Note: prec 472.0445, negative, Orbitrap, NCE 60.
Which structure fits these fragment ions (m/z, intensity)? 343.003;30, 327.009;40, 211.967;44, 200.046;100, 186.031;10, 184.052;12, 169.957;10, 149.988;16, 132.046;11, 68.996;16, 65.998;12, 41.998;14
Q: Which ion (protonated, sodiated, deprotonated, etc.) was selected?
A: [M-H]-
Q: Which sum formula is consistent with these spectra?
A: C20H16Cl2F3N3O3
Q: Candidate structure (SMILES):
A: Clc1cc(Cl)cc(C2(C(F)(F)F)CC(c3ccc(C(=O)NC=NOC)c(C)c3)=NO2)c1
Q: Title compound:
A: Fluxametamide
